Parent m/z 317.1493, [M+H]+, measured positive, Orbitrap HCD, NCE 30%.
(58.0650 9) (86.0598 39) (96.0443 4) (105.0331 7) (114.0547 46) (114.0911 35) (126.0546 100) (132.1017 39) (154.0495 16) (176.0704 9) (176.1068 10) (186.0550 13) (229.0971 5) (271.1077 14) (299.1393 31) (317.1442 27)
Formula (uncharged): C17H20N2O4. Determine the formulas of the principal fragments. 132.1017 C6H14NO2+; 126.0546 C6H8NO2+; 114.0911 C6H12NO+; 114.0547 C5H8NO2+; 86.0598 C4H8NO+. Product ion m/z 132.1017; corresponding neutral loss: C11H7NO2. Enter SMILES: O=C(Cc1cc(-c2ccccc2)on1)N1CCOCC1CCO.
